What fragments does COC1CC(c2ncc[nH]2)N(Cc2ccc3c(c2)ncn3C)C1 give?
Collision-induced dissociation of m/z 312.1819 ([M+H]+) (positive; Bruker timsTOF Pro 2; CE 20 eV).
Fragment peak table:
Tall:
145.0768 [C9H9N2+],244.1453 [C14H18N3O+]
Medium:
213.1150,312.1826 [C17H22N5O+]
Short:
212.1191 [C13H14N3+]
Ion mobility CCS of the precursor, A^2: 170.8
